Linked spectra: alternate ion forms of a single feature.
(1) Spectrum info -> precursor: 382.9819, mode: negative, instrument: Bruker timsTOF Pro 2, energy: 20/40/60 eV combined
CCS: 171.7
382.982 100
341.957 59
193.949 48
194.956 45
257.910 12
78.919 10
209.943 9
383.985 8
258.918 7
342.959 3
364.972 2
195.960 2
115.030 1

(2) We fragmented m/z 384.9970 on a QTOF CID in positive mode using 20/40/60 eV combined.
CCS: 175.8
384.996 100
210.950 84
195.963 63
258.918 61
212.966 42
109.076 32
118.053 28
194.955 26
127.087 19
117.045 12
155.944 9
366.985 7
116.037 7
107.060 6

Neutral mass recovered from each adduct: 383.9892 from 382.9819 as [M-H]-; 383.9897 from 384.9970 as [M+H]+.
Formula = C13H13BrN4O3S
Fragments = from the [M-H]- precursor, 341.957 C11H9BrN3O3S-, 257.910 C7H3BrN2O2S-, 194.956 C7H4BrN2-, 193.949 C7H3BrN2-, 78.919 Br-
Smiles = N#CCC1(O)CCN(S(=O)(=O)c2c[nH]c3ncc(Br)cc23)C1
